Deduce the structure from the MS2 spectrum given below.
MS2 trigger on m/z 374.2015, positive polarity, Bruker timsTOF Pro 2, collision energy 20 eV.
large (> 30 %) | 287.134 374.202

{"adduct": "[M+H]+", "formula": "C19H27N5OS", "smiles": "c1csc(C(CNc2cc(N3CCCCC3)ncn2)N2CCOCC2)c1", "name": "N-[2-(morpholin-4-yl)-2-(thiophen-2-yl)ethyl]-6-(piperidin-1-yl)pyrimidin-4-amine"}
